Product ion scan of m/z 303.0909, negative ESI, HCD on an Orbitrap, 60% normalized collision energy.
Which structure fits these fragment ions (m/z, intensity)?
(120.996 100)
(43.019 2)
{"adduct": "[M-H]-", "neutral_mass": "304.0981", "candidate_formulas": "C13H20O6S (+0.4 ppm), C8H21ClN4O4S (+3.2 ppm), C8H15F3N4O5 (-4.2 ppm); 26 CHNOPSFCl formulas within 5 ppm", "formula": "C13H20O6S", "fragments": "120.996 C3H5O3S-", "groups": "carboxylic acid; lactone; ketone; alcohol; thioether", "smiles": "CC1CCC(=O)CC(SCC(O)C(=O)O)CCC(=O)O1"}
